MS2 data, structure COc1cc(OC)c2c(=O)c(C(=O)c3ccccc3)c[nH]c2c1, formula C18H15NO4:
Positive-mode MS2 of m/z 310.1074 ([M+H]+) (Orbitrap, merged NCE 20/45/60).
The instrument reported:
BIG PEAKS, above 30% of base peak:
310.1078, 232.0606
MID-SIZE PEAKS, 5-30%:
294.0764, 207.0528, 189.0421
SMALL PEAKS, below 5%:
267.0891, 238.0864, 146.0600, 266.0812, 204.0657, 161.0471, 155.0702, 164.0708, 160.0757
